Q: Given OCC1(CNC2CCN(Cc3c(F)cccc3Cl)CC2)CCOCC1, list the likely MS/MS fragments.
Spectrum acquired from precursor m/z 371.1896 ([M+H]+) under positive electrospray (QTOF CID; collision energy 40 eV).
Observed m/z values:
143.0061 96
172.0328 8
172.1340 7
226.0798 100
371.1898 6
